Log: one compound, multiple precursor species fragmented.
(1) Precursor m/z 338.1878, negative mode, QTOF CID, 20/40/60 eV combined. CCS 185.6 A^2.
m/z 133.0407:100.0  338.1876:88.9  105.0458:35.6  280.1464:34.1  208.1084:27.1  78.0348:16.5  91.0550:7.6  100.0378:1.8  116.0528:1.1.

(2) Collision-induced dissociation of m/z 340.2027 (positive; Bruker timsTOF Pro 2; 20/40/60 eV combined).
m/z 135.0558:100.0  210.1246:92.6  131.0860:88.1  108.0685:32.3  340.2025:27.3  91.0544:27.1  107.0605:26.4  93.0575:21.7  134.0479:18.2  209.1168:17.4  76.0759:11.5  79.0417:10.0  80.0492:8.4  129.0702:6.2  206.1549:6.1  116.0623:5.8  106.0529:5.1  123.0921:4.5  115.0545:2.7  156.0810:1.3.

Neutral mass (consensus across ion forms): 339.1951 from 338.1878 as [M-H]-; 339.1954 from 340.2027 as [M+H]+
formula	C20H25N3O2
fragments	from the [M+H]+ precursor, 210.1246 C10H16N3O2+; 135.0558 C7H7N2O+; 131.0860 C10H11+; 108.0685 C6H8N2+; 91.0544 C7H7+
smiles	O=C(NCc1ccncc1)N(CCCO)C1CCCc2ccccc21
